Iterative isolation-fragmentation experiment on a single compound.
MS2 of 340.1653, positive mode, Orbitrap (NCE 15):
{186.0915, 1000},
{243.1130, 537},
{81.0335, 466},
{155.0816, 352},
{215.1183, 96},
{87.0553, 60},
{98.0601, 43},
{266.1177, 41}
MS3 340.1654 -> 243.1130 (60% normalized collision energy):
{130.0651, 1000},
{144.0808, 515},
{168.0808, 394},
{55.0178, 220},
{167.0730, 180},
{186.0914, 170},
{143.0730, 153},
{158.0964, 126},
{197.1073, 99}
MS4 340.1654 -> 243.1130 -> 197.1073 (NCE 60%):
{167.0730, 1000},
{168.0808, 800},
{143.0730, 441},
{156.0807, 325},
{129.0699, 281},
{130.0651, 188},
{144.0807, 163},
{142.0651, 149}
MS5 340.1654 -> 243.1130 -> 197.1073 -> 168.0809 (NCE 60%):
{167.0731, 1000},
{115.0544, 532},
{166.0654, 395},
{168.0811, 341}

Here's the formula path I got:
C19H22N3O3+ -(C5H7NO)-> C14H15N2O2+ -(CH2O2)-> C13H13N2+ -(CH3N)-> C12H10N+
1. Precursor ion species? [M+H]+
2. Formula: C19H21N3O3
3. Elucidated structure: O=C(CCCc1c[nH]c2ccccc12)NCC(=O)NCc1ccco1
4. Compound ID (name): N-({[(furan-2-yl)methyl]carbamoyl}methyl)-4-(1H-indol-3-yl)butanamide
